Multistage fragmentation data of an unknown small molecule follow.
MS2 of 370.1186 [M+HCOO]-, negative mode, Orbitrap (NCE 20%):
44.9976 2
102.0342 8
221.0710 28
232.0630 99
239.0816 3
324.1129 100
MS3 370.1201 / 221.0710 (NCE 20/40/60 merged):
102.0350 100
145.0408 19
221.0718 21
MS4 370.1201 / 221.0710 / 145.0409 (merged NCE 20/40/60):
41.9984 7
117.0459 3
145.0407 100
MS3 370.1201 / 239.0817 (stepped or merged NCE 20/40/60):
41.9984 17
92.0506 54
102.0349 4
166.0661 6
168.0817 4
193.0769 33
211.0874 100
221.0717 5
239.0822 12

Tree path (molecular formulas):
C22H16N3O3-, minus C8H7NO2 gives C14H9N2O-, minus C6H4 gives C8H5N2O-
FORMULA: C21H15N3O
NAME: 2-[(4-cyanobenzylidene)amino]-N-phenylbenzamide
SMILES: N#Cc1ccc(C=Nc2ccccc2C(=O)Nc2ccccc2)cc1
